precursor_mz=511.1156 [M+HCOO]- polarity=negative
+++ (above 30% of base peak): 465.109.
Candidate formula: C22H21F3N2O4S
What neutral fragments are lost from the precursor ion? CH2O2 (formic acid from the adduct) to 465.109
Annotated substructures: amide; sulfone; alcohol; benzene ring; trifluoromethyl
In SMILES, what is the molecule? c1(-c2c(C)c(C(=O)Nc3ccc(S(C)(=O)=O)cc3)cn2CCO)ccccc1C(F)(F)F
Compound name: Esaxerenone
Instrument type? Orbitrap ID-X
Which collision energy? 15% (normalized)
